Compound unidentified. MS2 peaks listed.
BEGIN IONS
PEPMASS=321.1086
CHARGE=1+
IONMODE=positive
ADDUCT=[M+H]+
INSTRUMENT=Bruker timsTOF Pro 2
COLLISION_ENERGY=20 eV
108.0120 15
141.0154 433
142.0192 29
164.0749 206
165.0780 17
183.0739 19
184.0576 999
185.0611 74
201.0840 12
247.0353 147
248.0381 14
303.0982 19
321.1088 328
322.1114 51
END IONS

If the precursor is [M+H]+, then M = 321.1086 - 1.0073 = 320.1013 Da.
formula_candidates=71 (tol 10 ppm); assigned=C13H18F2N2O3S; error=+2.2 ppm; rdbe=5
Fragment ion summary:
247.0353 C9H9F2N2O2S+, loss of C4H10O
184.0576 C9H8F2NO+, loss of C4H11NO2S
164.0749 C6H14NO2S+, loss of C7H5F2NO
141.0154 C7H3F2O+, loss of C6H16N2O2S
Fragment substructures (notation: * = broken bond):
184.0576 *CCNC(=O)c1c(F)cccc1F
164.0749 *CCNS(=O)(=O)CCCC
141.0154 *C(=O)c1c(F)cccc1F
Pretty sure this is CCCCS(=O)(=O)NCCNC(=O)c1c(F)cccc1F - formula checks out as C13H18F2N2O3S.
